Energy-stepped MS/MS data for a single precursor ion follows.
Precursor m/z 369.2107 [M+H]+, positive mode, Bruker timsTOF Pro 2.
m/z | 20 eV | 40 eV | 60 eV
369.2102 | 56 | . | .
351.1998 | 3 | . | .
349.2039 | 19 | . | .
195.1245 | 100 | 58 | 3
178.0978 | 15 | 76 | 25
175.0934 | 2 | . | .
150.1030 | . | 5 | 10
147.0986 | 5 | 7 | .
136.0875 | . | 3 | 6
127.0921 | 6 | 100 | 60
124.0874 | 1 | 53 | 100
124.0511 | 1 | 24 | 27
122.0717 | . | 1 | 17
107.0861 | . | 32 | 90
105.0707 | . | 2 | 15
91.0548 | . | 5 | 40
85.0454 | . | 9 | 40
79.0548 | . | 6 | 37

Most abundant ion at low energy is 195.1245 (C9H15N4O+); at high energy it is 124.0874 (C6H10N3+).
Question: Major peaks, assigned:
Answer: 349.2039 C18H26FN4O2+; 195.1245 C9H15N4O+; 178.0978 C9H12N3O+; 150.1030 C8H12N3+; 127.0921 C8H12F+; 124.0874 C6H10N3+; 122.0717 C6H8N3+; 107.0861 C8H11+
Question: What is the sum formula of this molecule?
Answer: C18H26F2N4O2
Question: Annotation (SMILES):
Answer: CC1CC(NC(=O)C2CC(F)(F)CCC2(C)C)C(=O)N1c1cnn(C)c1
